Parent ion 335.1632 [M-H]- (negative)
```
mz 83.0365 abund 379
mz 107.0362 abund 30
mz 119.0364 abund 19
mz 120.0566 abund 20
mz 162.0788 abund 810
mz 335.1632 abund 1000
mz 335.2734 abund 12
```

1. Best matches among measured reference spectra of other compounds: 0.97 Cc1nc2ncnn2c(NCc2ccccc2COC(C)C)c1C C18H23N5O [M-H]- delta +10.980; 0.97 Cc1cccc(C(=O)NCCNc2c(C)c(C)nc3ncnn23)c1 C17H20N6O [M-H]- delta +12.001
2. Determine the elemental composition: C18H20N6O
3. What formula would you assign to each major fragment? 162.0788 C7H8N5-
4. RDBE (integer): 12
5. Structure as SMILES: c1ccc(CN2CC(Nc3c(C)c(C)nc4ncnn34)CC2=O)cc1
6. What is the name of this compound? 1-benzyl-4-({5,6-dimethyl-[1,2,4]triazolo[1,5-a]pyrimidin-7-yl}amino)pyrrolidin-2-one
7. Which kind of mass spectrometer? Bruker timsTOF Pro 2
8. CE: stepped 20/40/60 eV
9. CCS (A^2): 183.9
